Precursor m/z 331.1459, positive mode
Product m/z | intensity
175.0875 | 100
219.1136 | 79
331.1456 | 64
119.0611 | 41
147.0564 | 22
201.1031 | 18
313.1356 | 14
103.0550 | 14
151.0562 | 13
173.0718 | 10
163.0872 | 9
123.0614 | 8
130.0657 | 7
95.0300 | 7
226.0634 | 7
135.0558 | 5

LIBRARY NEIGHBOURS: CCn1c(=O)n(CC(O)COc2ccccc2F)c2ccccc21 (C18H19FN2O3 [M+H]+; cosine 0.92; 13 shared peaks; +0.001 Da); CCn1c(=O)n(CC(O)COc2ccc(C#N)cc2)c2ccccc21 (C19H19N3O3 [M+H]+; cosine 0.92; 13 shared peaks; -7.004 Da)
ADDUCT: [M+H]+
NEUTRAL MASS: 330.1380
FORMULA: C18H19FN2O3
FRAGMENTS: 313.1356 C18H18FN2O2+, 163.0872 C9H11N2O+, 151.0562 C9H8FO+, 123.0614 C8H8F+, 95.0300 C6H4F+
SMILES: CCn1c(=O)n(CC(O)COc2ccc(F)cc2)c2ccccc21
INSTRUMENT: Bruker timsTOF Pro 2
COLLISION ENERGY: 20/40/60 eV combined
CCS: 175.5
